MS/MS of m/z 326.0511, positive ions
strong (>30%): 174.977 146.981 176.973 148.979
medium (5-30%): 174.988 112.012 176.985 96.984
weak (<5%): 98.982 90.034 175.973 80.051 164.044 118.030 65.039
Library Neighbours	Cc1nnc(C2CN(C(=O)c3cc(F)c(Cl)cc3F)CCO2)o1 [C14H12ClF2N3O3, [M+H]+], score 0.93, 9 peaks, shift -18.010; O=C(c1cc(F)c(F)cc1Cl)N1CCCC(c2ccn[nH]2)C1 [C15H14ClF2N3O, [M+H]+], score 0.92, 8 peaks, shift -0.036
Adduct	[M+H]+
Candidate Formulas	C11H13F2NO6S (+2.0 ppm), C14H10ClF2N3O2 (+2.7 ppm), C9H15F4NO3S2 (+2.7 ppm), C7H12F4N3O5P (-3.8 ppm), C13H18Cl2FNOS (-9.8 ppm); 83 CHNOPSFCl formulas within 10 ppm
Formula	C14H10ClF2N3O2
Precursor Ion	C14H11ClF2N3O2+
Groups	amide; urea; benzene ring; aryl fluoride; aryl chloride
Smiles	NC(=O)Nc1cccc(NC(=O)c2cc(F)c(F)cc2Cl)c1
Instrument	Bruker timsTOF Pro 2
Collision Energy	60 eV
Ccs	171.5
